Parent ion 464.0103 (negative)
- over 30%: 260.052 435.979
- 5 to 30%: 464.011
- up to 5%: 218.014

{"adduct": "[M-H]-", "neutral_mass": "465.0180", "formula": "C19H20BrN3O2S2", "precursor_ion": "C19H19BrN3O2S2-", "neutral_losses": "C2H4 (ethylene) to 435.979", "groups": "amide; lactam; tertiary amine; thioether; benzene ring; piperazine; thiophene", "smiles": "O=C1CCSc2ccc(C(=O)N3CCN(Cc4ccc(Br)s4)CC3)cc2N1", "instrument": "Bruker timsTOF Pro 2", "collision_energy": "40 eV", "ccs": "215.8"}
